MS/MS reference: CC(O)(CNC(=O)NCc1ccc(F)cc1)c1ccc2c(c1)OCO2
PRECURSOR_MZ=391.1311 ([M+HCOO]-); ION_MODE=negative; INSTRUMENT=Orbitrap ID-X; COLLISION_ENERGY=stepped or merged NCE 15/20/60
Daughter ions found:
strong (>30%): 44.9976 [CHO2-] 345.1233
medium (5-30%): 41.9979 [CNO-] 194.0807 220.0599
weak (<5%): 72.0448 91.0180 95.0294 391.1289
